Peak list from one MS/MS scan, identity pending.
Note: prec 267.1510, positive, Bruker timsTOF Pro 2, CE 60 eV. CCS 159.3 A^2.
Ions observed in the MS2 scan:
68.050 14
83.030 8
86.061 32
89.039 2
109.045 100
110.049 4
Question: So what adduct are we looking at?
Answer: [M+H]+
Question: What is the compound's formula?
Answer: C14H19FN2O2
Question: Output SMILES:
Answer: c1(CC(C)NC(=O)C2CC(O)CN2)ccccc1F
